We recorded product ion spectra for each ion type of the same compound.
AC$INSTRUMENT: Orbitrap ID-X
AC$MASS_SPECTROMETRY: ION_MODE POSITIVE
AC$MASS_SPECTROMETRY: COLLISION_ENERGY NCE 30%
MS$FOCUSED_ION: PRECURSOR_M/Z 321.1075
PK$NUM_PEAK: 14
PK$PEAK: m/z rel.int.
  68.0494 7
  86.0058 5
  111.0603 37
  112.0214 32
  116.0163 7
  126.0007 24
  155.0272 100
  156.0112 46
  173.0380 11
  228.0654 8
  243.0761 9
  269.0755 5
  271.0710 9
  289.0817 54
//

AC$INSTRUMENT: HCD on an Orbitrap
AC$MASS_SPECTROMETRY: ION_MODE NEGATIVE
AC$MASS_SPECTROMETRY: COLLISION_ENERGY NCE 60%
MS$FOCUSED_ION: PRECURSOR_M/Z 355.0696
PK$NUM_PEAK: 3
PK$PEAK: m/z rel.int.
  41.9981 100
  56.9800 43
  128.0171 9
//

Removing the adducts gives 320.1002 from 321.1075 as [M+H]+, 320.1002 from 355.0696 as [M+Cl]-.
Question: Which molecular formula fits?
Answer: C13H18F2N2O3S
Question: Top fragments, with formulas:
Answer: from the [M+H]+ precursor, 289.0817 C12H15F2N2O2S+, 156.0112 C6H6NO2S+, 155.0272 C6H7N2OS+, 112.0214 C5H6NS+, 111.0603 C7H8F+
Question: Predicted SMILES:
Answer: COCc1ncc(C(=O)NCC2(O)CCC(F)(F)CC2)s1
